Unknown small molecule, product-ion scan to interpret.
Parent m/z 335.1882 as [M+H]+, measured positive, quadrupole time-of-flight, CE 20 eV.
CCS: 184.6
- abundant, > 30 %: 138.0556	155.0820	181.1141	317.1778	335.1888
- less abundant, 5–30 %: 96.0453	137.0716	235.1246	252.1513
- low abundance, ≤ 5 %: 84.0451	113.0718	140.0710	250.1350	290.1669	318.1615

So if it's [M+H]+, the molecule itself is 335.1882 - 1.0073 = 334.1809 Da.
formula_candidates=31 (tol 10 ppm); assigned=C17H23FN4O2; error=+1.3 ppm; rdbe=8
Can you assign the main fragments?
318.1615 C17H21FN3O2+, loss of ammonia (H3N)
317.1778 C17H22FN4O+, loss of water (H2O)
290.1669 C16H21FN3O+, loss of formamide (or NH3 + CO) (CH3NO)
252.1513 C13H19FN3O+, loss of C4H5NO
235.1246 C13H16FN2O+, loss of C4H8N2O
181.1141 C10H14FN2+, loss of C7H10N2O2
155.0820 C7H11N2O2+, loss of C10H13FN2
140.0710 C7H10NO2+, loss of C10H14FN3
138.0556 C7H8NO2+, loss of C10H16FN3
Explained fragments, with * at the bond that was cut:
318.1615 *C1(C(=O)NCCC(=O)N2CCN(c3ccc(F)cc3)CC2)CC1
252.1513 *NCCC(=O)N1CCN(c2ccc(F)cc2)CC1
235.1246 *CCC(=O)N1CCN(c2ccc(F)cc2)CC1
181.1141 *N1CCN(c2ccc(F)cc2)CC1
Which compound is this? 1-amino-N-{3-[4-(4-fluorophenyl)piperazin-1-yl]-3-oxopropyl}cyclopropane-1-carboxamide, C17H23FN4O2, SMILES NC1(C(=O)NCCC(=O)N2CCN(c3ccc(F)cc3)CC2)CC1.
